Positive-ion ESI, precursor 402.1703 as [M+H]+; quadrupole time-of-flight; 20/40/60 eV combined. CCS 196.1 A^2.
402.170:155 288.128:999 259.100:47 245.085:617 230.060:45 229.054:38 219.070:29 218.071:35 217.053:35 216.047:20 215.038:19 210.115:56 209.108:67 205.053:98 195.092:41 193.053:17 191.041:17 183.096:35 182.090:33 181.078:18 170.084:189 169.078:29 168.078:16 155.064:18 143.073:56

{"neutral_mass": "401.1619", "candidate_formulas": "C20H24ClN5O2 (+2.9 ppm), C20H29F2NOS2 (-7.1 ppm), C11H25F2N9OS2 (+9.6 ppm); 104 CHNOPSFCl formulas within 10 ppm", "formula": "C20H24ClN5O2", "groups": "methoxy, tertiary amine, benzene ring, pyrazole, aryl chloride", "smiles": "COCc1noc(CN2Cc3cnn(-c4ccccc4Cl)c3CC(C)(C)C2)n1"}
